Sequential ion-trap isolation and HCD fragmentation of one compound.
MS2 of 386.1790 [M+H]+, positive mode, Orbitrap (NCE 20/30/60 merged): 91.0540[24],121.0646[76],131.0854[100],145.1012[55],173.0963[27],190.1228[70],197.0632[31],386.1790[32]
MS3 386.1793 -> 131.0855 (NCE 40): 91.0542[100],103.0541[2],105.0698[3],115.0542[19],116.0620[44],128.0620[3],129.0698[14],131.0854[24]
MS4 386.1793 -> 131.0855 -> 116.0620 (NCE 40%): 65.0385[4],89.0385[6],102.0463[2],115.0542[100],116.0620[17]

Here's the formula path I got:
C22H28NO3S+ -(C12H17NO3S)-> C10H11+ -(CH3)-> C9H8+
formula	C22H27NO3S
smiles	CCS(=O)(=O)c1ccc(C(C)NC(=O)C2(c3cccc(C)c3)CCC2)cc1
